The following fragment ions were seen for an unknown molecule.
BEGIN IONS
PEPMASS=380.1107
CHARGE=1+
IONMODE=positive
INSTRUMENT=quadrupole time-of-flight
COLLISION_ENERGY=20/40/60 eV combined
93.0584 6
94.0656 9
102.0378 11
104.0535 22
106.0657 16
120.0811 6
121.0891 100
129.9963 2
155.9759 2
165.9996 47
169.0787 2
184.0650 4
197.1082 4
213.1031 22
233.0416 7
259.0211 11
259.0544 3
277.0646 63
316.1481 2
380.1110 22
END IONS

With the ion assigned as [M+H]+, the free molecule has mass 380.1107 - 1.0073 = 379.1034.
Tolerance 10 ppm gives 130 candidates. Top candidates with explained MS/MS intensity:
C17H19ClFN5S +0.1 ppm, 96%
C10H19ClN9O3P -0.7 ppm, 88%
C17H13N7O4 +1.4 ppm, 87%
C17H21N3O3S2 +2.6 ppm, 100%
C14H20ClF2N5OS -2.9 ppm, 92%
C17H21N3O3S2 accounts for the largest share of fragment intensity and is selected (+2.6 ppm, RDBE 9).
Peak-by-peak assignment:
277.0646 C13H13N2O3S+, loss of C4H9NS
213.1031 C13H13N2O+, loss of C4H9NO2S2
165.9996 C4H8NO2S2+, loss of C13H14N2O
121.0891 C8H11N+, loss of C9H11N2O3S2
106.0657 C7H8N+, loss of C10H14N2O3S2
104.0535 C4H10NS+, loss of C13H12N2O3S
102.0378 C4H8NS+, loss of C13H14N2O3S
Substructures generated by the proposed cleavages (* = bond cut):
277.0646 *S(=O)(=O)c1c[nH]c(C(=O)Nc2cccc(CC)c2)c1
213.1031 *c1c[nH]c(C(=O)Nc2cccc(CC)c2)c1
165.9996 *S(=O)(=O)N1CCSCC1
121.0891 *Nc1cccc(CC)c1
We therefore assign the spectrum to CCc1cccc(NC(=O)c2cc(S(=O)(=O)N3CCSCC3)c[nH]2)c1, a compound of formula C17H21N3O3S2.
